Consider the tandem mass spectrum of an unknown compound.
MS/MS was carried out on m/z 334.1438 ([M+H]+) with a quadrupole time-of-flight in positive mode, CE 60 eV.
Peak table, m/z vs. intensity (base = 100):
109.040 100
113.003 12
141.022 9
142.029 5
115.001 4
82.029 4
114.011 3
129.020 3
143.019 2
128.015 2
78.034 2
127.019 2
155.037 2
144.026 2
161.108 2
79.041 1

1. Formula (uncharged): C16H20ClN5O
2. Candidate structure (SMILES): C1CC(CNC(=O)c2cnn(C)c2)CCN1c1ccncc1Cl
